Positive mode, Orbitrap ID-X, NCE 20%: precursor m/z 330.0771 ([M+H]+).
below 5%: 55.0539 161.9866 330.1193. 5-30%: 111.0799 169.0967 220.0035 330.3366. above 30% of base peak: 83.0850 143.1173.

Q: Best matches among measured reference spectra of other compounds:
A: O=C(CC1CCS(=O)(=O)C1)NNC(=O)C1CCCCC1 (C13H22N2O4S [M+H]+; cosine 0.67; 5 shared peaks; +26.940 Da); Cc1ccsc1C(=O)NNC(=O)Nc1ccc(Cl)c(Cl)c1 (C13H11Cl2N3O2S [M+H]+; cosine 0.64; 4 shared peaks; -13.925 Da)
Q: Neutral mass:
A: 329.0698
Q: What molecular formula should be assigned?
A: C14H17Cl2N3O2
Q: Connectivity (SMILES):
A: O=C(NNC(=O)C1CCCCC1)Nc1ccc(Cl)c(Cl)c1
